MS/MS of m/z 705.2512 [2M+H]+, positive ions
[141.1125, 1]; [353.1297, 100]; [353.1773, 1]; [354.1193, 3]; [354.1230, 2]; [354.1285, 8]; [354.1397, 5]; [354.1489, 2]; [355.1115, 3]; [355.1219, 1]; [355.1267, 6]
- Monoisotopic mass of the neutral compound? 352.1205
- Elemental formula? C15H20N4O4S
- Which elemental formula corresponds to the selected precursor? C30H41N8O8S2+
- Assigned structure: O=c1[nH]c(=O)c2cc(S(=O)(=O)NCCC3CCCNC3)ccc2[nH]1
- Compound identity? 2,4-dioxo-N-[2-(piperidin-3-yl)ethyl]-1,2,3,4-tetrahydroquinazoline-6-sulfonamide
- Instrument: Bruker timsTOF Pro 2
- Which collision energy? 20 eV
- Collision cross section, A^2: 254.1
